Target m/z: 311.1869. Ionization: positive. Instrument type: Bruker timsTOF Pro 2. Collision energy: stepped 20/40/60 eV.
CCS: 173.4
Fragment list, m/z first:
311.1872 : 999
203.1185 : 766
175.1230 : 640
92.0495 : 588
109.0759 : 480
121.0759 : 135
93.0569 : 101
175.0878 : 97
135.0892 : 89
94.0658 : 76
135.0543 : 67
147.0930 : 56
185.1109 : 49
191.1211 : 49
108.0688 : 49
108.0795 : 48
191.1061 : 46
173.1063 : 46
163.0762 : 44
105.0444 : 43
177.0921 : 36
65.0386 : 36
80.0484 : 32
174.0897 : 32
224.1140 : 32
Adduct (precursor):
[M+H]+
Give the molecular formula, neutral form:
C18H22N4O
Identify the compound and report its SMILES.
N1(Cc2ccncc2)CCCC(C(=O)Nc2ccc(C)cn2)C1
